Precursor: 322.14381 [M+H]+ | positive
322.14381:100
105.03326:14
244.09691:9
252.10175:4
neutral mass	321.1365
candidate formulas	C20H19NO3 (+0.1 ppm), C18H21F2NS (+0.8 ppm), C7H22Cl2FN9 (+1.9 ppm), C15H20ClN5O (+2.8 ppm), C15H19F4NO2 (+4.2 ppm); 21 CHNOPSFCl formulas within 5 ppm
formula	C20H19NO3
rdbe	12
class	Organic oxygen compounds / Organooxygen compounds
smiles	Cc1c(C(=O)c2ccccc2)oc2cc(NC(=O)C(C)C)ccc12
instrument	Orbitrap ID-X
collision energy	20% (normalized)
